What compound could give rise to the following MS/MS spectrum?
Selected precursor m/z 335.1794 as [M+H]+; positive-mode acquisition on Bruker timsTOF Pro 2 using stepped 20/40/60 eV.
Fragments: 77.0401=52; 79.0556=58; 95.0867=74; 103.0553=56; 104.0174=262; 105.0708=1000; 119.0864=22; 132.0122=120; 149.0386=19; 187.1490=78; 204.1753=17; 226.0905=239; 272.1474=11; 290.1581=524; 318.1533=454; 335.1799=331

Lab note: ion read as [M+H]+, so M = 335.1794 - 1.0073 = 334.1721 Da.
40 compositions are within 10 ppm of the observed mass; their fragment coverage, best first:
C18H26N2O2S +1.9 ppm, 45%
C8H24F2N8O2S +3.1 ppm, 45%
C11H26F3N4O2P -7.3 ppm, 43%
C9H25F2N6O3P +8.2 ppm, 43%
Fragment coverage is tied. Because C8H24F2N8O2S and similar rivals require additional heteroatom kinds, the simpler C18H26N2O2S is chosen (+1.9 ppm; RDBE 7).
Consistent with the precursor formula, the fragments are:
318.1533 C18H24NO2S+, loss of ammonia (H3N)
290.1581 C17H24NOS+, loss of formamide (or NH3 + CO) (CH3NO)
226.0905 C11H16NO2S+, loss of C7H11N
187.1490 C14H19+, loss of C4H8N2O2S
132.0122 C4H6NO2S+, loss of C14H21N
105.0708 C8H9+, loss of C10H18N2O2S
104.0174 C3H6NOS+, loss of C15H21NO
Cleaved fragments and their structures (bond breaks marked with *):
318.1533 *C(=O)CSCC(=O)NCC1(c2cccc(C)c2)CCCCC1
290.1581 *CSCC(=O)NCC1(c2cccc(C)c2)CCCCC1
226.0905 *C(=O)CSCC(=O)NCC1(*)CCCCC1
187.1490 *CC1(c2cccc(C)c2)CCCCC1
Output: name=2-[(carbamoylmethyl)sulfanyl]-N-{[1-(3-methylphenyl)cyclohexyl]methyl}acetamide; formula=C18H26N2O2S; smiles=C1(CNC(=O)CSCC(N)=O)(c2cccc(C)c2)CCCCC1
